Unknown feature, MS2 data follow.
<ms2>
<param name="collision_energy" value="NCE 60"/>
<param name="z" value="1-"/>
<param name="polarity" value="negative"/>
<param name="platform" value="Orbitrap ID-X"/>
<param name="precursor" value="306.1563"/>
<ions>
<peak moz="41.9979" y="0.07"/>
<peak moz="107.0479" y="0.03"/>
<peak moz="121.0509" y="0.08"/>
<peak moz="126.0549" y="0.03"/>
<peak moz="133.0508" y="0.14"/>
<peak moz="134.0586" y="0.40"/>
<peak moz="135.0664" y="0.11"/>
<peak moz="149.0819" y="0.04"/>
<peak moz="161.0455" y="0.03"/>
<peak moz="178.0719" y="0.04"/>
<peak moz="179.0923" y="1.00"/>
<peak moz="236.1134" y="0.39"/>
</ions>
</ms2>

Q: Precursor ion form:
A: [M-H]-
Q: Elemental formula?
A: C14H21N5O3
Q: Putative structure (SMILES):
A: CCCC(=O)NCC(=O)Nc1cnc(N2CCOCC2)nc1
